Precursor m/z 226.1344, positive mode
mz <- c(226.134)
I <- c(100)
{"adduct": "[M+H]+", "formula": "C14H15N3", "instrument": "Orbitrap ID-X", "collision_energy": "20% (normalized)"}
